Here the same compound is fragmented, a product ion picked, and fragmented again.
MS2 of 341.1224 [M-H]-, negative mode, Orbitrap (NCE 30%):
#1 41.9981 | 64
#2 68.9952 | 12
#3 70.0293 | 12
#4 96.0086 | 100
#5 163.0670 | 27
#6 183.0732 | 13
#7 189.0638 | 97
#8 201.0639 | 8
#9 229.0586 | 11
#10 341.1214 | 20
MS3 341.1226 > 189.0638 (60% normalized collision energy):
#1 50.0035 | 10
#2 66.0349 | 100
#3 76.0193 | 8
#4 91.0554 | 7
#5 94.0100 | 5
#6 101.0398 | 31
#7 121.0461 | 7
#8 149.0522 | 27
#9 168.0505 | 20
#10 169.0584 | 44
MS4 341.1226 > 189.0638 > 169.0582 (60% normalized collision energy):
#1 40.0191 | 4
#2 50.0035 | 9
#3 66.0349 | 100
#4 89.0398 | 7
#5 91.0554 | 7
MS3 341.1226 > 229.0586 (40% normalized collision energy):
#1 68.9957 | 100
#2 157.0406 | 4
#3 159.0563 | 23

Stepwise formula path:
C15H16F3N4O2- -(C7H8N2O2)-> C8H8F3N2- -(FH)-> C8H7F2N2-
Q: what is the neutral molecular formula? C15H17F3N4O2. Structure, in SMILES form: C1CCCc2c1c(C(F)(F)F)nn2CC(=O)NCc1cc(C)no1.
